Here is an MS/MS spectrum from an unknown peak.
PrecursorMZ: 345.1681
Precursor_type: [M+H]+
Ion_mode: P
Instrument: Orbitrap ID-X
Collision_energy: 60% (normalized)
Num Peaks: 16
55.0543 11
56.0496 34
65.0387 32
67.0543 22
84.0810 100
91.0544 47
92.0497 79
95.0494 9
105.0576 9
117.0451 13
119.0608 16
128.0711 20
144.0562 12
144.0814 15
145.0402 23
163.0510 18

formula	C16H20N6O3
smiles	CCOC(=O)N1CCC(NC(=O)c2nnn(-c3ccccc3)n2)CC1
